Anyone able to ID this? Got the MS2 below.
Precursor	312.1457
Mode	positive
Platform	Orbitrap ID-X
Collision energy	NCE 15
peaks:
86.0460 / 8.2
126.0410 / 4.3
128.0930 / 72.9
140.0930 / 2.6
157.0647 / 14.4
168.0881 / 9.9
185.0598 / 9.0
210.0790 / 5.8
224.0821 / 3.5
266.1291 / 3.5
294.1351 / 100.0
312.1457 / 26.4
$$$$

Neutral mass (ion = [M+H]+): 312.1457 - 1.0073 = 311.1384 Da.
5 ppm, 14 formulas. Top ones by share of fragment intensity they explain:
C8H19ClFN9O -0.3 ppm, 91%
C16H17N5O2 +0.6 ppm, 100%
C13H18FN5O3 -3.0 ppm, 95%
C11H18ClN9 +3.4 ppm, 56%
C11H17F4N5O +4.8 ppm, 86%
Most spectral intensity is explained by C16H17N5O2; it sits at +0.6 ppm with RDBE 11.
Assigned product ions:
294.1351 C16H16N5O+, loss of water (H2O)
185.0598 C12H9O2+, loss of C4H9N5
168.0881 C6H10N5O+, loss of C10H8O
157.0647 C11H9O+, loss of C5H9N5O
128.0930 C4H10N5+, loss of C12H8O2
126.0410 C3H4N5O+, loss of C13H14O
86.0460 CH4N5+, loss of C15H14O2
Candidate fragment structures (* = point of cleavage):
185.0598 *C(=O)COc1ccc2ccccc2c1
168.0881 *CC(=O)Nc1nnn(CCC)n1
157.0647 *COc1ccc2ccccc2c1
128.0930 *Nc1nnn(CCC)n1
The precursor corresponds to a C16H17N5O2 species with structure CCCn1nnc(NC(=O)COc2ccc3ccccc3c2)n1.
